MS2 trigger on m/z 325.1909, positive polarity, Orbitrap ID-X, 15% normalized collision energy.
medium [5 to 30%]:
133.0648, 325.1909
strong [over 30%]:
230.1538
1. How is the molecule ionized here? [M+H]+
2. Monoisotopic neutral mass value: 324.1838
3. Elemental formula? C20H24N2O2
4. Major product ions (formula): 230.1538 C15H20NO+, 133.0648 C9H9O+
5. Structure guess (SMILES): Cc1ccc(C)c(C(=O)N2CCCC(COc3ccncc3)C2)c1
